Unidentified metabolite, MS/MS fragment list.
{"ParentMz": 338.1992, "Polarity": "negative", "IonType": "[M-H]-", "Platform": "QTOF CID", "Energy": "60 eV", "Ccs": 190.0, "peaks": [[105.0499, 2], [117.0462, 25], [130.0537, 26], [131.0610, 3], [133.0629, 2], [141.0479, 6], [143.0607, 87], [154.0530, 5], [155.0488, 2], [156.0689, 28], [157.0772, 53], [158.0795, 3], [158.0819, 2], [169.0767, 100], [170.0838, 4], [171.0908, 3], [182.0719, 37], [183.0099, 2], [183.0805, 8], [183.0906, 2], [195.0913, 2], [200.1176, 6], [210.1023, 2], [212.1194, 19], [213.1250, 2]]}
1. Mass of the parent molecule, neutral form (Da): 339.2059
2. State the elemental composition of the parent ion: C19H24N5O-
3. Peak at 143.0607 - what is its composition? C9H7N2-
4. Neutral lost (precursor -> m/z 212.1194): C6H10N2O
5. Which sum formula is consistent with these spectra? C19H25N5O
6. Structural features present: tertiary amine, benzene ring, piperidine, imidazole
7. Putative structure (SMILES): CCCCc1noc(CN2CCC(c3nc4ccccc4[nH]3)CC2)n1
